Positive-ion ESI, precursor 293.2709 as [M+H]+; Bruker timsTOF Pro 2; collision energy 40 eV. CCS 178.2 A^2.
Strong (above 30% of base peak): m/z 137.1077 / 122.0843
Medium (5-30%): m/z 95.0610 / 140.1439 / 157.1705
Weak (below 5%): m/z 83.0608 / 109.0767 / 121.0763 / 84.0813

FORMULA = C17H32N4
PRECURSOR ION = C17H33N4+
FRAGMENTS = 157.1705 C9H21N2+; 140.1439 C9H18N+; 137.1077 C8H13N2+; 122.0843 C7H10N2+; 83.0608 C4H7N2+
SMILES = CC1(C)CC(NCc2c[nH]nc2C(C)(C)C)CC(C)(C)N1
